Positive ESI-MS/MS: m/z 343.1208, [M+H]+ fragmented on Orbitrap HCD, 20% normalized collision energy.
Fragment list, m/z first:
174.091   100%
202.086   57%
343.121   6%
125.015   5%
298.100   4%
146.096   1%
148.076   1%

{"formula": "C19H19ClN2O2", "smiles": "CC1(C)C(=O)N(CC(=O)NCc2ccccc2Cl)c2ccccc21", "name": "N-[(2-CHLOROPHENYL)METHYL]-2-(3,3-DIMETHYL-2-OXO-2,3-DIHYDRO-1H-INDOL-1-YL)ACETAMIDE"}
